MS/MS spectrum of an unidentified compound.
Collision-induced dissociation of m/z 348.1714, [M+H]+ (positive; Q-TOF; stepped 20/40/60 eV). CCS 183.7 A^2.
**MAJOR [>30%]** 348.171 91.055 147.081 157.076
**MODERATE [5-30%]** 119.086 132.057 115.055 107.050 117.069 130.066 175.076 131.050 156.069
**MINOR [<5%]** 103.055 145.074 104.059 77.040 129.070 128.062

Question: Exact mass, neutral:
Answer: 347.1634
Question: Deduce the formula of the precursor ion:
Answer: C21H22N3O2+
Question: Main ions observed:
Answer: 157.076 C10H9N2+; 147.081 C10H11O+; 132.057 C7H6N3+; 119.086 C9H11+; 117.069 C9H9+; 115.055 C9H7+; 107.050 C7H7O+; 91.055 C7H7+
Question: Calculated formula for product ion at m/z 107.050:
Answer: C7H7O+
Question: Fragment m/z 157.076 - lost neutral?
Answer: C11H13NO2
Question: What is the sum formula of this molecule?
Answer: C21H21N3O2
Question: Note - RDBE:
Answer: 13
Question: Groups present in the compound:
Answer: amide; methoxy; benzene ring; imidazole
Question: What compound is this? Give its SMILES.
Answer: COc1ccccc1C1(C(=O)NCc2nccn2-c2ccccc2)CC1
